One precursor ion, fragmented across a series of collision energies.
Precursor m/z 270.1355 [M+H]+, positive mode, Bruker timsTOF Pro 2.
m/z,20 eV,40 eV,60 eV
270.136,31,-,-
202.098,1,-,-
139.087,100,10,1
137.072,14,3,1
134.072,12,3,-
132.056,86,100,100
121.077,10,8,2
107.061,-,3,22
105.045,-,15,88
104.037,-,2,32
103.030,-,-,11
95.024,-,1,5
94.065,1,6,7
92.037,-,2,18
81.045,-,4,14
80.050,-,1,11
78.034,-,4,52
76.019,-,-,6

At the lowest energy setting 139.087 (C7H11N2O+) is the base peak; at the highest, 132.056 (C7H6N3+) is.
Formula: C14H15N5O
Smiles: c1nccc(C#N)c1NCC1CCOC1c1cn[nH]c1
Name: 3-({[(2S,3R)-2-(1H-pyrazol-4-yl)oxolan-3-yl]methyl}amino)pyridine-4-carbonitrile
